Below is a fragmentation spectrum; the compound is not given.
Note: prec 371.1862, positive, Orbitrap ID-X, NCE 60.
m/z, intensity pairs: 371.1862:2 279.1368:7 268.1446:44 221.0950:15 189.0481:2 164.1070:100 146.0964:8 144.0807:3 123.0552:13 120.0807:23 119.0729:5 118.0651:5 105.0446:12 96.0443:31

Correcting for [M+H]+, the parent compound comes out at 371.1862 - 1.0073 = 370.1789 Da.
5 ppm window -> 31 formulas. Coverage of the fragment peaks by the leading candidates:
C13H20F2N10O -0.1 ppm, 99%
C15H23F5N4O -0.8 ppm, 88%
C23H22N4O -1.2 ppm, 99%
C15H24ClFN8 -2.0 ppm, 83%
C20H23FN4O2 -4.3 ppm, 99%
Rather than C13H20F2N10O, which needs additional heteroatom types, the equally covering C23H22N4O is selected (-1.2 ppm, RDBE 15).
Assign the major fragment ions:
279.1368 C17H17N3O+, loss of C6H6N
164.1070 C10H14NO+, loss of C13H9N3
146.0964 C10H12N+, loss of C13H11N3O
120.0807 C8H10N+, loss of C15H13N3O
119.0729 C8H9N+, loss of C15H14N3O
Proposed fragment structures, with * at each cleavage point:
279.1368 *c1c(-c2ccc(N3CCOCC3)cc2)nc2ccccn12
164.1070 *c1ccc(N2CCOCC2)cc1
This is 2-[4-(morpholin-4-yl)phenyl]-N-phenylimidazo[1,2-a]pyridin-3-amine (C23H22N4O): c1ccc(Nc2c(-c3ccc(N4CCOCC4)cc3)nc3ccccn23)cc1
